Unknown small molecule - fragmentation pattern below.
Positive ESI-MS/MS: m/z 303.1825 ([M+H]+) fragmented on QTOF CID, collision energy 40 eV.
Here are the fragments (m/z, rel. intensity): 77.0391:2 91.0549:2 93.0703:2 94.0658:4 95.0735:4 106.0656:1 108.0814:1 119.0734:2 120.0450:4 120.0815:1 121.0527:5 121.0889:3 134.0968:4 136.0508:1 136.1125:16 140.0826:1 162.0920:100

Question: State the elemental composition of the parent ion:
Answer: C16H23N4O2+
Question: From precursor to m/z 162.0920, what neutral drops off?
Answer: C6H11N3O
Question: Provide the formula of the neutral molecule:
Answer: C16H22N4O2
Question: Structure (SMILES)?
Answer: c1c(C(=O)Nc2cnn(CCOC)c2)c(C)n(C2CC2)c1C
